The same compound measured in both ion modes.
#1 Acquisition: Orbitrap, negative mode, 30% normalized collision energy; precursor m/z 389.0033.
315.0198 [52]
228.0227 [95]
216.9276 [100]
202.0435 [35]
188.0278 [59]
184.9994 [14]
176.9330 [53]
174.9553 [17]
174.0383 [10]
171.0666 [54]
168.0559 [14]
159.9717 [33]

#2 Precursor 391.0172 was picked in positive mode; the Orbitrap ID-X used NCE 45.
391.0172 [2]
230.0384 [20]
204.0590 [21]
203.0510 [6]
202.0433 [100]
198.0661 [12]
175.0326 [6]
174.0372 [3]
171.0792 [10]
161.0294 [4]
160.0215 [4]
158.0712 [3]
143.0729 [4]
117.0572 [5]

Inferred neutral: 390.0106 from 389.0033 as [M-H]-; 390.0099 from 391.0172 as [M+H]+
Question: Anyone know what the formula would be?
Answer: C17H12Cl2N4OS
Question: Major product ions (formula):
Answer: from the [M+H]+ precursor, 230.0384 C11H8N3OS+, 204.0590 C10H10N3S+, 203.0510 C10H9N3S+, 202.0433 C10H8N3S+
Question: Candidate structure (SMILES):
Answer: O=C(CSc1ccc(-c2cccnc2)nn1)Nc1cc(Cl)ccc1Cl
